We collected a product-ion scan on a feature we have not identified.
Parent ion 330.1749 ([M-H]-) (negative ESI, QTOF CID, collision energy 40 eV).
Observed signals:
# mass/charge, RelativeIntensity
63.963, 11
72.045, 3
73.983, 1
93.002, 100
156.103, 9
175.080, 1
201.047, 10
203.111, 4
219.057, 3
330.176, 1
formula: C16H29NO4S
smiles: CC(C(=O)NCC1CCCO1)S(=O)(=O)C1CCC(C)(C)CC1
